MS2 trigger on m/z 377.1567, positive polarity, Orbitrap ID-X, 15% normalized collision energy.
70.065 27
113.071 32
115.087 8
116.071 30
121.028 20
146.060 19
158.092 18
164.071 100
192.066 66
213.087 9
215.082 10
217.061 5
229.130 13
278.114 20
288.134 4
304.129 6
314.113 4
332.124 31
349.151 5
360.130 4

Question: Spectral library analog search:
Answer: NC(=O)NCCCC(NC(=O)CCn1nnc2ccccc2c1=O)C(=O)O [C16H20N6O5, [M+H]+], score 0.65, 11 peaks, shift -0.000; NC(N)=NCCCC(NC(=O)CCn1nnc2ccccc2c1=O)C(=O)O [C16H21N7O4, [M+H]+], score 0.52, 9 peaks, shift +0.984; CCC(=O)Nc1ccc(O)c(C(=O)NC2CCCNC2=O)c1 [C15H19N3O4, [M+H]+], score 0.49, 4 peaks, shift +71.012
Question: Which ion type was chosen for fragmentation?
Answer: [M+H]+
Question: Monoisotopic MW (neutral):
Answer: 376.1495
Question: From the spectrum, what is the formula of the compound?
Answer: C16H20N6O5
Question: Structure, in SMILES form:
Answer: n1nc2ccccc2c(=O)n1C(C)C(=O)NC(CCCNC(N)=O)C(=O)O
